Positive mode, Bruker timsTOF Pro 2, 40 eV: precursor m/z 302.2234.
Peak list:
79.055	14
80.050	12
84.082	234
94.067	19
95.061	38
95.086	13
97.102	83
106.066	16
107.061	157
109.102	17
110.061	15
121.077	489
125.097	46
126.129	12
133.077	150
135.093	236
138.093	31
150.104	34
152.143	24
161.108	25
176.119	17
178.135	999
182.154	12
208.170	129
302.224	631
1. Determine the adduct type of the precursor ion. [M+H]+
2. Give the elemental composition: C18H27N3O
3. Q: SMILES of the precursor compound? C(C)(C)CC1CC1C(=O)N1CCCN(c2ccncc2)CC1
